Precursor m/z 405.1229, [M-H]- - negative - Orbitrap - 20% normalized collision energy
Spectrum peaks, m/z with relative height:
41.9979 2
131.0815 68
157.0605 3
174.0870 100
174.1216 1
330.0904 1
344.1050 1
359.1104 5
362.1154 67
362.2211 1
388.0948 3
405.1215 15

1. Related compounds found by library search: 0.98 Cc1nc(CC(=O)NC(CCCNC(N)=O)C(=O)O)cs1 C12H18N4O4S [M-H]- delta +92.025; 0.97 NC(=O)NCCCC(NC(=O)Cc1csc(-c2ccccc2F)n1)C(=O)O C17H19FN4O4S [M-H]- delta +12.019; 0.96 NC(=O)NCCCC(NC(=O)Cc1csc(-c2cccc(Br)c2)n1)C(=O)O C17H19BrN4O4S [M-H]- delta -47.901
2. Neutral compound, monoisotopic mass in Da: 406.1311
3. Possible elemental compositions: C16H24F2N4O2S2 (-1.7 ppm), C18H22N4O5S (-2.3 ppm), C18H28ClO6P (-2.5 ppm); 88 CHNOPSFCl formulas within 5 ppm
4. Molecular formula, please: C18H22N4O5S
5. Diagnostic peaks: 41.9979 = cyanate
6. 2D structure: C(CCNC(N)=O)C(NC(=O)Cc1csc(-c2ccccc2OC)n1)C(=O)O
